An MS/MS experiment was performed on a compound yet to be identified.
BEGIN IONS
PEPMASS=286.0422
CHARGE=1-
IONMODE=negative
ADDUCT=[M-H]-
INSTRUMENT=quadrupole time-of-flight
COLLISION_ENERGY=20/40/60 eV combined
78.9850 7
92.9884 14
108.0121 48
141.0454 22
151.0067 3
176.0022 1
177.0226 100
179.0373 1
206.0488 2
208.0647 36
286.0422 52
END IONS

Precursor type [M-H]-; M(neutral) = 286.0422 + 1.0073 = 287.0495 Da.
10 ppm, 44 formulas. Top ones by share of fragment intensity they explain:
C11H14ClN3O2S -0.2 ppm, 100%
C8H17NO6S2 -0.9 ppm, 100%
C9H13N5O2S2 -5.5 ppm, 100%
Coverage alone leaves C11H14ClN3O2S and C8H17NO6S2 tied. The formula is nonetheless C11H14ClN3O2S (-0.2 ppm, RDBE 6).
Fragments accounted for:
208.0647 C10H11ClN3-, loss of CH2O2S
177.0226 C9H6ClN2-, loss of C2H7NO2S
141.0454 C9H5N2-, loss of C2H8ClNO2S
108.0121 C2H6NO2S-, loss of C9H7ClN2
78.9850 CH3O2S-, loss of C10H10ClN3
Substructure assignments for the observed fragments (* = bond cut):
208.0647 *N(C)C(C)c1nc2cc(Cl)ccc2[nH]1
177.0226 *C(C)c1nc2cc(Cl)ccc2[nH]1
141.0454 *c1ccc2[nH]c(C(*)C)nc2c1
108.0121 *N(C)S(C)(=O)=O
These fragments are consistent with N-[1-(5-chloro-1H-1,3-benzodiazol-2-yl)ethyl]-N-methylmethanesulfonamide, C11H14ClN3O2S (CC(c1nc2cc(Cl)ccc2[nH]1)N(C)S(C)(=O)=O).
Stereo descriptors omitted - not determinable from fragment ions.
